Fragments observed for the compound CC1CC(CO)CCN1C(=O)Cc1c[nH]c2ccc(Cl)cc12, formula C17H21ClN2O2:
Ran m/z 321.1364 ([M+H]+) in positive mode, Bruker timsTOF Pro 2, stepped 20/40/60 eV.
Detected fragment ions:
Strong: 130.123 [C7H16NO+]	164.027 [C9H7ClN+]	321.137 [C17H22ClN2O2+]. Medium: 95.086 [C7H11+]	128.050 [C9H6N+]	129.057 [C9H7N+]. Weak: 112.113 [C7H14N+]	138.092 [C8H12NO+].
